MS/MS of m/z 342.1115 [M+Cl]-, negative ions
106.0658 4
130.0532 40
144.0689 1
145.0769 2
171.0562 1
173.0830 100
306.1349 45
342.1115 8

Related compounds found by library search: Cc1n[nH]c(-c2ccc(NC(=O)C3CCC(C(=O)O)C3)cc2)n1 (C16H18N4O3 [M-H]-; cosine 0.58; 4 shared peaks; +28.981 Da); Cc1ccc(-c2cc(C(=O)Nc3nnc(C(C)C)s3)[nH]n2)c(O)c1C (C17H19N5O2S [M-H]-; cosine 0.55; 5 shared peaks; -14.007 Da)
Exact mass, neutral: 307.1433
Which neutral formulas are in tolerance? C12H17F4N5 (+0.3 ppm), C9H18F5N5O (-3.4 ppm), C10H22N5O4P (+3.8 ppm), C17H17N5O (-3.9 ppm), C9H19ClFN9 (-4.9 ppm); 13 CHNOPSFCl formulas within 5 ppm
Give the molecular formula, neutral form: C17H17N5O
Major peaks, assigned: 306.1349 C17H16N5O-, 173.0830 C9H9N4-, 130.0532 C8H6N2-
Output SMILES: Cc1cn(-c2ccc(NC(=O)Nc3ccccc3C)cc2)nn1
Name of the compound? DDX3-IN-1
Which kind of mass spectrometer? Orbitrap ID-X
Energy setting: merged NCE 15/20/60
